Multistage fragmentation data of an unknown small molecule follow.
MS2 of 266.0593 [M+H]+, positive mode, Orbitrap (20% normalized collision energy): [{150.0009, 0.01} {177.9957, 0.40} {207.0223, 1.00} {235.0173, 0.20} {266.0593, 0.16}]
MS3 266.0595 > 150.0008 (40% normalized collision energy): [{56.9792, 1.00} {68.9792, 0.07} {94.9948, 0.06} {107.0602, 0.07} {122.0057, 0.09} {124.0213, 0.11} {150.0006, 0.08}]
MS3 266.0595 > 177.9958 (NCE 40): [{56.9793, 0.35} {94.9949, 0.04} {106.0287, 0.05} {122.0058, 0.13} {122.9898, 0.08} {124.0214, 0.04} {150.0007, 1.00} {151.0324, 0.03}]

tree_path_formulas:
C11H12N3O3S+ -(C4H8N2O2)-> C7H4NOS+
C11H12N3O3S+ -(C3H8N2O)-> C8H4NO2S+
{"formula": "C11H11N3O3S", "smiles": "CNC(=O)CNC(=O)c1cnc(-c2ccco2)s1"}
